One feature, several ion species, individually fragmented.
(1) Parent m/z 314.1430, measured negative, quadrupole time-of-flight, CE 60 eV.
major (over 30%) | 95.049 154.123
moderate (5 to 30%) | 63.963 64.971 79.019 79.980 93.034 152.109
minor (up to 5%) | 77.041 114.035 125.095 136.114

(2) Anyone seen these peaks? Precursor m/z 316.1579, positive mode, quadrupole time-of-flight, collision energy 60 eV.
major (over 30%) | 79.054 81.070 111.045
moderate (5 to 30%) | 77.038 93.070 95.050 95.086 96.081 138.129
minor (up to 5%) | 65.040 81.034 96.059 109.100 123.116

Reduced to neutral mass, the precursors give 315.1503 from 314.1430 as [M-H]-; 315.1506 from 316.1579 as [M+H]+.
- Elemental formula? C15H25NO4S
- Which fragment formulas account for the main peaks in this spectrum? from the [M+H]+ precursor, 95.086 C7H11+, 95.050 C6H7O+, 81.070 C6H9+, 79.054 C6H7+, 77.038 C6H5+
- 2D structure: c1c(C)oc(C)c1S(=O)(=O)NCC1(CCO)CCCCC1
